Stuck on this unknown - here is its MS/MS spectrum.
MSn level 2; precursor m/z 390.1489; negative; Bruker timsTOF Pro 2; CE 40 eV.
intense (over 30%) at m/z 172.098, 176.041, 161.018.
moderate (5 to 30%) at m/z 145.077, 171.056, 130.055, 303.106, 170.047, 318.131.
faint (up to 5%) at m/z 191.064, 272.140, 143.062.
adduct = [M-H]-
neutral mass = 391.1566
precursor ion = C19H24N3O4S-
fragments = 172.098 C8H14NO3-; 171.056 C10H7N2O-; 161.018 C8H5N2S-; 145.077 C9H9N2-; 130.055 C8H6N2-
formula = C19H25N3O4S
rdbe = 9
groups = carboxylic acid, amide, thioether, benzene ring, imidazole
smiles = CSCc1nc2ccccc2n1CC(=O)N(CCC(=O)O)C1CCOCC1
